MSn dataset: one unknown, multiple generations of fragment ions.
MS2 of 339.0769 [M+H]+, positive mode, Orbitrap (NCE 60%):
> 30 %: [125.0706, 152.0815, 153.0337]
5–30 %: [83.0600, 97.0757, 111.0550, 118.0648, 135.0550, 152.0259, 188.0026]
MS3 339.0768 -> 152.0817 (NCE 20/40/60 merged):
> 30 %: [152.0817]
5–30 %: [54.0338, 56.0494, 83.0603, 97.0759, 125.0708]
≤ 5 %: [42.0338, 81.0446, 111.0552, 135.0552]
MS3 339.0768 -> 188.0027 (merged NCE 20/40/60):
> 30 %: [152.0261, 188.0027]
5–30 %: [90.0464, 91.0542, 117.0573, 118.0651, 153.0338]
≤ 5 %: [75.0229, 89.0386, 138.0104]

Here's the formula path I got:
C15H17Cl2N4O+ -(C8H7Cl2N)-> C7H10N3O+
C15H17Cl2N4O+ -(C7H9N3O)-> C8H8Cl2N+
Question: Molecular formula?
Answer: C15H16Cl2N4O
Question: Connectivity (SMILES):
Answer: Cn1ccnc(N2CCN(c3cccc(Cl)c3Cl)CC2)c1=O
